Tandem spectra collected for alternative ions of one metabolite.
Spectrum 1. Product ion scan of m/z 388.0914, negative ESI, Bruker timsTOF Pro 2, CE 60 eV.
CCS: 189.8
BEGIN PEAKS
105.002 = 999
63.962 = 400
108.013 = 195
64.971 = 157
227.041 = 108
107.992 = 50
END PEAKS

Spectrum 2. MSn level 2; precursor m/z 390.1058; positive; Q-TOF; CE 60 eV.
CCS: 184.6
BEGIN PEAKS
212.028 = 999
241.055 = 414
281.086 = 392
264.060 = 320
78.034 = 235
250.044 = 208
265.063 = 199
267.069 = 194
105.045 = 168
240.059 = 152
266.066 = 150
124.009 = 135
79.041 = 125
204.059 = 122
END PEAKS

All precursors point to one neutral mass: 389.0987 from 388.0914 as [M-H]-, 389.0985 from 390.1058 as [M+H]+.
Best-fit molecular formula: C17H19N5O2S2
Fragment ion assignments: from the [M-H]- precursor, 227.041 C11H7N4S-, 108.013 C2H6NO2S-, 105.002 C3H5O2S-, 64.971 HO2S-, 63.962 O2S-
Proposed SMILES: CN(C)S(=O)(=O)C1(CNc2nc(-c3ccccn3)nc3sccc23)CC1
